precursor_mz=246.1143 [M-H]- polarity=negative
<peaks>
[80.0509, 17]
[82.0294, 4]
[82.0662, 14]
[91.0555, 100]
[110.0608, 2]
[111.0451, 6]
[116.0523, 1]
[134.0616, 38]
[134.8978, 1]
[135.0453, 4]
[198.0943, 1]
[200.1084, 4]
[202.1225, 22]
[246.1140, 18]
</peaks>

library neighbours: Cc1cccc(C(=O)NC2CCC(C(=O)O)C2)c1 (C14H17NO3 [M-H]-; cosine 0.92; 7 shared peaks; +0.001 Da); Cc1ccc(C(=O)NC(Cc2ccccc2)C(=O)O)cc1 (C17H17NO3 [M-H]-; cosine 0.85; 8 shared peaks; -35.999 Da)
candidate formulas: C7H17N7OS (+0.2 ppm), C11H18FNO4 (-1.7 ppm), C14H17NO3 (+3.0 ppm), C12H14FN5 (-7.1 ppm), C7H14FN7O2 (+9.2 ppm); 9 CHNOPSFCl formulas within 10 ppm
formula: C14H17NO3
rdbe: 7
groups: carboxylic acid; amide; benzene ring
smiles: Cc1ccc(C(=O)NC2CCC(C(=O)O)C2)cc1
instrument: Bruker timsTOF Pro 2
collision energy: 40 eV
